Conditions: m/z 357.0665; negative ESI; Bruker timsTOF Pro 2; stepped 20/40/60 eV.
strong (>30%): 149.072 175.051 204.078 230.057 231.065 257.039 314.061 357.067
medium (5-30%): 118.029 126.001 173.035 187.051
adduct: [M-H]-
neutral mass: 358.0736
precursor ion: C16H13N4O4S-
fragments: 230.057 C11H8N3O3-, 204.078 C10H10N3O2-, 149.072 C8H9N2O-, 118.029 C7H4NO-
formula: C16H14N4O4S
rdbe: 12
groups: amide, benzene ring, thiophene
smiles: CNC(=O)c1cccc(NC(=O)Cn2nc(-c3cccs3)oc2=O)c1
name: N-methyl-3-{2-[2-oxo-5-(thiophen-2-yl)-2,3-dihydro-1,3,4-oxadiazol-3-yl]acetamido}benzamide
